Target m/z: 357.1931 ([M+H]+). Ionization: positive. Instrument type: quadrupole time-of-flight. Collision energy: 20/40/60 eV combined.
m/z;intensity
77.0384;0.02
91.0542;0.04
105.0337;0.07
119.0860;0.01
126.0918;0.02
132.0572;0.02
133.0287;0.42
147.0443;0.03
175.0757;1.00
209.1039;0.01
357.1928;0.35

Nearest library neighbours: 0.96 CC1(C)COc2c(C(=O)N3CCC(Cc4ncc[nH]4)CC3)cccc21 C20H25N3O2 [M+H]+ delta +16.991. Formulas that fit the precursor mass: C19H24N4O3 (+2.8 ppm), C9H22F6N8 (-3.8 ppm), C12H29N4O6P (+9.4 ppm); 49 CHNOPSFCl formulas within 10 ppm. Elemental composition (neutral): C19H24N4O3. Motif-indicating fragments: 105.0337 = benzoyl, 77.0384 = phenyl. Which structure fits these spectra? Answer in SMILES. COC1CN(C(=O)c2cccc3c2OCC3(C)C)CC1c1cn(C)nn1.
